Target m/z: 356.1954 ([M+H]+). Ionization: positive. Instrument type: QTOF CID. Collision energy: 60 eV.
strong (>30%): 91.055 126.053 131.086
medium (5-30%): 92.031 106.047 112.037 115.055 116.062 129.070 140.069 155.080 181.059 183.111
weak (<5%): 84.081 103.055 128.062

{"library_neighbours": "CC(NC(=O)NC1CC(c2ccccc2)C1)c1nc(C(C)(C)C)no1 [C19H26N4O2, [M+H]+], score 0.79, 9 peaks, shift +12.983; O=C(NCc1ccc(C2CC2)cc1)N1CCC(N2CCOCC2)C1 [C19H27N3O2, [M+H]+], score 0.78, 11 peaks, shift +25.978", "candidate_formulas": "C15H26ClN7O (-1.7 ppm), C18H24F3N3O (+2.7 ppm), C8H22F5N9O (+3.9 ppm), C18H30ClN3S (+9.1 ppm); 41 CHNOPSFCl formulas within 10 ppm", "formula": "C18H24F3N3O", "smiles": "O=C(NCc1ccc2c(c1)CCC2)N1CCCN(CC(F)(F)F)CC1"}
